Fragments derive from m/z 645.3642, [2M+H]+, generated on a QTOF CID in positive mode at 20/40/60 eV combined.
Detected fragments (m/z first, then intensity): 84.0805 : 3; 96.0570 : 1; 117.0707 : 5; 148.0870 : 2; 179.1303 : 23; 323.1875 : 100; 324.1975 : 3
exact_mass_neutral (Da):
322.1794
Formula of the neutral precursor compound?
C19H22N4O
Informative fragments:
84.0805 = tetrahydropyridinium (piperidine type)
Double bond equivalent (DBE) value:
11
Identify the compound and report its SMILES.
O=C(C1CCc2ccccc21)N1CCC(Nc2cccnn2)CC1
